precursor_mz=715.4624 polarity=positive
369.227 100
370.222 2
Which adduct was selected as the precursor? [2M+Na]+. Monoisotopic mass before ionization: 346.2369. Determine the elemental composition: C19H30N4O2. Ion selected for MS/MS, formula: C38H60N8NaO4+. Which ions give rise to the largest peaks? 369.227 C19H30N4NaO2+. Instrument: Bruker timsTOF Pro 2. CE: 20/40/60 eV combined. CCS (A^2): 257.4.
